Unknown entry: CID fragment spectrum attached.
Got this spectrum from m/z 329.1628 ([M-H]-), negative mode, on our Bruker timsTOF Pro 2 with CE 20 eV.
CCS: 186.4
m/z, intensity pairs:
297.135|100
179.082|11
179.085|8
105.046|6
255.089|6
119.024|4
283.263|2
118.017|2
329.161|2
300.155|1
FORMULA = C17H22N4O3
SMILES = COC1CC(c2ncc[nH]2)N(C(=O)c2ccc(OC(C)C)nc2)C1
